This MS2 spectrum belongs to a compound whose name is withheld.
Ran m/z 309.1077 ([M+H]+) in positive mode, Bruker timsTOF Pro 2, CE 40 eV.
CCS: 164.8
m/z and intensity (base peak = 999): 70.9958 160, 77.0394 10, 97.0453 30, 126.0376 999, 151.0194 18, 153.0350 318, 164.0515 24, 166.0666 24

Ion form [M+H]+; neutral M computed as 309.1077 - 1.0073 = 308.1004.
Elemental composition C15H17FN2O2S (+3.1 ppm, RDBE 8), picked from 55 formulas within 10 ppm.
The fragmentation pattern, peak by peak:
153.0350 C8H6FO2+, loss of C7H12N2S
126.0376 C6H8NS+, loss of C9H10FNO2
Fragments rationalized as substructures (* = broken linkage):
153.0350 *Cc1ccc(F)cc1C(=O)O
126.0376 *Cc1csc(CC)n1
Pretty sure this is CCc1nc(CN(C)Cc2ccc(F)cc2C(=O)O)cs1 - formula checks out as C15H17FN2O2S.
